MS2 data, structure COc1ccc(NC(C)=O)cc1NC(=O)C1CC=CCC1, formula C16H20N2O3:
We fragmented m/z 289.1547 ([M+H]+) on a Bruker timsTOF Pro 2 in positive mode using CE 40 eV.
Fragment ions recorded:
large (>30%): m/z 81.0700 [C6H9+]; 139.0874 [C7H11N2O+]; 79.0544 [C6H7+]
medium (5-30%): m/z 181.0980 [C9H13N2O2+]; 107.0606 [C6H7N2+]; 108.0684 [C6H8N2+]; 166.0744 [C8H10N2O2+]; 124.0635; 108.0449 [C6H6NO+]; 77.0389 [C6H5+]; 150.0429
small (<5%): m/z 122.0605 [C7H8NO+]; 163.0875 [C9H11N2O+]; 150.0792 [C8H10N2O+]
